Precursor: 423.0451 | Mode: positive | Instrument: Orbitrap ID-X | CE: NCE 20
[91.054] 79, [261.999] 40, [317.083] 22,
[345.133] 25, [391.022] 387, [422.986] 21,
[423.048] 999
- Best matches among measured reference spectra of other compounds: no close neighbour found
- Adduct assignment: [M+H]+
- How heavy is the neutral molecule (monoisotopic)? 422.0378
- Based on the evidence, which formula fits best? C20H15BrN4O2
- Peak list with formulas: 91.054 C7H7+
- Chemical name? METHYL 2-({6-BROMO-2-PHENYLIMIDAZO[1,2-A]PYRAZIN-3-YL}AMINO)BENZOATE
- Best-matching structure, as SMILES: COC(=O)c1ccccc1Nc1c(-c2ccccc2)nc2cnc(Br)cn12
